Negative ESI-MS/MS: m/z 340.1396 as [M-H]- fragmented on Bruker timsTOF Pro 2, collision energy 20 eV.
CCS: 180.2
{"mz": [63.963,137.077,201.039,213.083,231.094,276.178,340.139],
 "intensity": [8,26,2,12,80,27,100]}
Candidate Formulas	C14H25F2NO4S (-1.1 ppm), C17H24FNO3S (+2.3 ppm), C15H26F3NS2 (+2.9 ppm), C12H25ClFN5OS (+4.8 ppm), C10H25ClN7O2P (-7.9 ppm); 43 CHNOPSFCl formulas within 10 ppm
Formula	C17H24FNO3S
Precursor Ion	C17H23FNO3S-
Rdbe	6
Smiles	CC(C(=O)NCC1CCCCC1)S(=O)(=O)Cc1ccc(F)cc1
Name	N-(cyclohexylmethyl)-2-[(4-fluorophenyl)methanesulfonyl]propanamide
